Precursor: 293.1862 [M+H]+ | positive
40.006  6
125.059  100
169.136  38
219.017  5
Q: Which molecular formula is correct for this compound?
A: C16H24N2O3
Q: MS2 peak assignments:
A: 125.059 C7H9O2+
Q: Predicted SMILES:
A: COCc1ccc(CN2CCCCC2C2CNC(=O)C2)o1
Q: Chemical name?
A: 4-(1-{[5-(methoxymethyl)furan-2-yl]methyl}piperidin-2-yl)pyrrolidin-2-one
Q: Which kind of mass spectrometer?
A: Bruker timsTOF Pro 2
Q: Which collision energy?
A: 20 eV
Q: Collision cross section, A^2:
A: 186.1
